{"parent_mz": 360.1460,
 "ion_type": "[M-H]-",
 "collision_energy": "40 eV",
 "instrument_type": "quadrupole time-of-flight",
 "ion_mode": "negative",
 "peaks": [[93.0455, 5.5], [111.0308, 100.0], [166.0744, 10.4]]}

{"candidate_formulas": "C17H23ClF3N3 (0.0 ppm), C11H25ClFN5O5 (+1.3 ppm), C20H19N5O2 (-1.7 ppm), C13H24N5O5P (+4.9 ppm), C10H22F3N7O2S (+6.9 ppm); 66 CHNOPSFCl formulas within 10 ppm", "formula": "C20H19N5O2", "fragments": "166.0744 C6H8N5O-; 111.0308 C3H3N4O-; 93.0455 C5H5N2-", "smiles": "NC(=O)c1cn(C2CN(C(=O)C(c3ccccc3)c3ccccc3)C2)nn1"}
